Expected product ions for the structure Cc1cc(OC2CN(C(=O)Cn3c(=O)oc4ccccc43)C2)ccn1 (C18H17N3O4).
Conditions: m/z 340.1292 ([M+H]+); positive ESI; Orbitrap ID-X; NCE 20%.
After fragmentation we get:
110.0599 27
148.0392 11
176.0342 6
285.0871 3
340.1286 100
